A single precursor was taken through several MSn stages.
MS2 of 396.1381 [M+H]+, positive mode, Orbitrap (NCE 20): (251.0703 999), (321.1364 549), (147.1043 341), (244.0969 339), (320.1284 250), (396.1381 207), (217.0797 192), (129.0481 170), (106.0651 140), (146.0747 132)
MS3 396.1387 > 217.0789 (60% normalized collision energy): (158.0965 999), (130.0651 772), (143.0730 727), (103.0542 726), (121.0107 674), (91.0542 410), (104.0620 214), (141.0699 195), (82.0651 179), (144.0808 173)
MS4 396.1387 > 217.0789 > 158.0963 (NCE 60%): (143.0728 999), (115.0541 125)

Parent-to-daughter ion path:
C21H22N3O3S+ -(C9H9NO3)-> C12H13N2S+ -(CHNS)-> C11H12N+
Top-ranked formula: C21H21N3O3S
Suggested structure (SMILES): CCC(CC(c1ccccc1)c1c(O)c2ccccc2oc1=O)=NNC(N)=S
Identify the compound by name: 3-{3-[(aminocarbothioyl)hydrazono]-1-phenylpentyl}-4-hydroxy-2H-chromen-2-one
